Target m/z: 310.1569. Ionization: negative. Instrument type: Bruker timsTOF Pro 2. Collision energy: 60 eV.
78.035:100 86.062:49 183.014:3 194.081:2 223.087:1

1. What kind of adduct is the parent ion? [M-H]-
2. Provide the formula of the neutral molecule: C18H21N3O2
3. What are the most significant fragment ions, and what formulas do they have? 86.062 C4H8NO-, 78.035 C5H4N-
4. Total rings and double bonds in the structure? 10
5. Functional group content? amide; benzene ring; pyridine
6. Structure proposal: CC(C)C(=O)NC(C)c1ccc(NC(=O)c2ccncc2)cc1
7. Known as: N-{4-[1-(2-methylpropanamido)ethyl]phenyl}pyridine-4-carboxamide
